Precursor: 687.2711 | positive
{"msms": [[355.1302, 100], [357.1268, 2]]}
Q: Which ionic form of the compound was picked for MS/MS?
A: [2M+Na]+
Q: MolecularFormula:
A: C17H21ClN4O
Q: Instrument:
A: Bruker timsTOF Pro 2
Q: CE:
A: 40 eV
Q: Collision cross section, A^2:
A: 257.0
